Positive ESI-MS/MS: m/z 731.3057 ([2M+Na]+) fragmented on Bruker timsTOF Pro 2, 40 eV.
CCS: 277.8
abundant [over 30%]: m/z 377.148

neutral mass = 354.1580
formula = C20H22N2O4
precursor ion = C40H44N4NaO8+
